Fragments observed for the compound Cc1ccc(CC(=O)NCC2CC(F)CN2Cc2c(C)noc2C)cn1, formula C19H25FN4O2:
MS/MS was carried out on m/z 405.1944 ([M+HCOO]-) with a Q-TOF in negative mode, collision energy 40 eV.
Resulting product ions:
| m/z | rel. int. | ion |
|---|---|---|
| 106.065 | 100 | C7H8N- |
| 230.130 | 4 | C13H16N3O- |
| 339.184 | 6 |  |
Ion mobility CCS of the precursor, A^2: 202.7
